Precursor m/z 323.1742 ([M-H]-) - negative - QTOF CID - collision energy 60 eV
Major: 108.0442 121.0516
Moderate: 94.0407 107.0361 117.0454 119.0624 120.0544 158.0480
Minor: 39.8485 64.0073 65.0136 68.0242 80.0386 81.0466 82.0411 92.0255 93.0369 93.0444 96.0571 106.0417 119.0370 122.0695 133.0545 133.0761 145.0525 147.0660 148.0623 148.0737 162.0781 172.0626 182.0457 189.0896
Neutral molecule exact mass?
324.1811
Precursor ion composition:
C16H19N8-
Which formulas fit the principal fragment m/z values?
189.0896 C8H9N6-; 172.0626 C8H6N5-; 158.0480 C7H4N5-; 145.0525 C7H5N4-; 119.0624 C7H7N2-; 117.0454 C7H5N2-; 94.0407 C4H4N3-; 65.0136 C3HN2-
Propose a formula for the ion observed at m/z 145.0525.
C7H5N4-
Determine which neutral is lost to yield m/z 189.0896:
C8H10N2
Chemical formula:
C16H20N8
rdbe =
11
Key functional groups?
aniline nitrogen, piperidine, imidazole, pyrazole, pyrimidine
Which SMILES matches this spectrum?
Cc1cc(N)n(-c2cc(N3CCCCC3c3ncc[nH]3)ncn2)n1
